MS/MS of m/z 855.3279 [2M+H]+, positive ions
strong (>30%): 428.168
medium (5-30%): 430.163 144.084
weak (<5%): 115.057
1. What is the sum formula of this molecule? C19H29N3O4S2
2. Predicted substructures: amide, tertiary amine, sulfonamide, thioether, benzene ring, morpholine
3. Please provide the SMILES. Cc1ccc(NC(=O)CN2CCSCCC2C)cc1S(=O)(=O)N1CCOCC1
4. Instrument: Bruker timsTOF Pro 2
5. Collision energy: stepped 20/40/60 eV
6. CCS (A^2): 283.9
